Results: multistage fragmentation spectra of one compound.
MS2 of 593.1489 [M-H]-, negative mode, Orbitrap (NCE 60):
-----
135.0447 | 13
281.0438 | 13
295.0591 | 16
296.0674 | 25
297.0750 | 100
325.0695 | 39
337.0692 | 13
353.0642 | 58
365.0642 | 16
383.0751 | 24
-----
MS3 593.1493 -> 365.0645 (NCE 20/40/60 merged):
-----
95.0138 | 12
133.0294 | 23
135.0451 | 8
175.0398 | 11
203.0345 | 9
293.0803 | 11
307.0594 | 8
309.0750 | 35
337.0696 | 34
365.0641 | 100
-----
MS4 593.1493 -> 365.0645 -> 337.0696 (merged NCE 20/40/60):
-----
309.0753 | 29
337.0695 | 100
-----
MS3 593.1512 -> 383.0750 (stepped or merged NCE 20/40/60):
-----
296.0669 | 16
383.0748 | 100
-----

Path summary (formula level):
C27H29O15- -(C7H16O8)-> C20H13O7- -(CO)-> C19H13O6-
C27H29O15- -(C7H14O7)-> C20H15O8-
- Give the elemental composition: C27H30O15
- Annotated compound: Paniculatin
- Annotation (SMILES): OCC1OC(c2c(O)c(C3OC(CO)C(O)C(O)C3O)c3occ(-c4ccc(O)cc4)c(=O)c3c2O)C(O)C(O)C1O
- Most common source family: Rutaceae
